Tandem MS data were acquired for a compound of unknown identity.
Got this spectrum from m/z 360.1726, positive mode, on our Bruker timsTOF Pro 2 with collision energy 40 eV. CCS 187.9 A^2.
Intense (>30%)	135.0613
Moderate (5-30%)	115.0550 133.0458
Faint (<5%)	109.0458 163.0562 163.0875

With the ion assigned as [M+H]+, the free molecule has mass 360.1726 - 1.0073 = 359.1653.
Formula: C19H22FN3O3, +2.2 ppm, RDBE 10 (one of 65 candidates at 10 ppm).
Fragment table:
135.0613 C9H8F+, loss of C10H15N3O3
133.0458 C9H6F+, loss of C10H17N3O3
109.0458 C7H6F+, loss of C12H17N3O3; fluorobenzyl
Annotation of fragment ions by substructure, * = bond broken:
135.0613 *C1(c2ccccc2F)CC1
133.0458 *C1(c2ccccc2F)CC1
Structure: Cc1noc(C2CC(O)C(CNC(=O)C3(c4ccccc4F)CC3)C2)n1 (C19H22FN3O3).
